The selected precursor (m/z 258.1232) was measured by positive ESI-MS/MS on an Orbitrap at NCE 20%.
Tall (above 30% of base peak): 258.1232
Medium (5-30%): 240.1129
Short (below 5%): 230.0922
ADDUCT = [M+H]+
FORMULA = C14H15N3O2
PRECURSOR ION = C14H16N3O2+
FRAGMENTS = 240.1129 C14H14N3O+; 230.0922 C12H12N3O2+
NEUTRAL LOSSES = H2O (water) to 240.1129; C2H4 (ethylene) to 230.0922
GROUPS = carboxylic acid, pyridine, pyrazole
SMILES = Cn1nc(C2CC2)c2c(C(=O)O)cc(C3CC3)nc21
